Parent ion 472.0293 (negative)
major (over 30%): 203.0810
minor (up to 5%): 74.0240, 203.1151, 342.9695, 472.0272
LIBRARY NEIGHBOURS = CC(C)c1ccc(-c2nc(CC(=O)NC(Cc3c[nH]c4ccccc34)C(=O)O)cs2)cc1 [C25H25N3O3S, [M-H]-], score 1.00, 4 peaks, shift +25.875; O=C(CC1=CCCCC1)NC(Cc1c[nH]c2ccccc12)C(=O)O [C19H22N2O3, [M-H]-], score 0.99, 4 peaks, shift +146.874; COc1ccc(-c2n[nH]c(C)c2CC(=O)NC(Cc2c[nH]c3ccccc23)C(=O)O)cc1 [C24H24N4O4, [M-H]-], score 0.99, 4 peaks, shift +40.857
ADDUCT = [M-H]-
NEUTRAL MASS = 473.0368
FORMULA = C22H17Cl2N3O3S
GROUPS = carboxylic acid; amide; benzene ring; indole; thiazole; aryl chloride
SMILES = O=C(Cc1csc(-c2c(Cl)cccc2Cl)n1)NC(Cc1c[nH]c2ccccc12)C(=O)O
INSTRUMENT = Orbitrap ID-X
COLLISION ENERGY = 20% (normalized)
